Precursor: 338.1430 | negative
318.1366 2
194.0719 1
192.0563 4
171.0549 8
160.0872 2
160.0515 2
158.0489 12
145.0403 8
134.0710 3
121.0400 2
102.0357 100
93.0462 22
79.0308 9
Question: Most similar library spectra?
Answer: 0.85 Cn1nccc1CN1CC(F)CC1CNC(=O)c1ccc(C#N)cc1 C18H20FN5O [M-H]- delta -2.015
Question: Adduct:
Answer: [M-H]-
Question: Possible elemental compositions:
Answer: C18H18FN5O (+2.2 ppm), C13H27ClN3O3P (+7.1 ppm), C9H21F4N5O4 (-7.9 ppm), C12H23ClFN5O3 (+8.6 ppm); 42 CHNOPSFCl formulas within 10 ppm
Question: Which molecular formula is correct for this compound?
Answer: C18H18FN5O
Question: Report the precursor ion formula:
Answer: C18H17FN5O-
Question: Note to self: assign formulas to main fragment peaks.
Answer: 171.0549 C10H7N2O-; 145.0403 C8H5N2O-; 134.0710 C7H8N3-; 93.0462 C5H5N2-
Question: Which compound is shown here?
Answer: 3-cyano-N-{[(2S,4S)-4-fluoro-1-[(pyrimidin-5-yl)methyl]pyrrolidin-2-yl]methyl}benzamide
Question: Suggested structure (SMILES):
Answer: N#Cc1cccc(C(=O)NCC2CC(F)CN2Cc2cncnc2)c1
Question: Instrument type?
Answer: Bruker timsTOF Pro 2
Question: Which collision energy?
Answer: 40 eV
Question: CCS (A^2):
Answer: 183.4
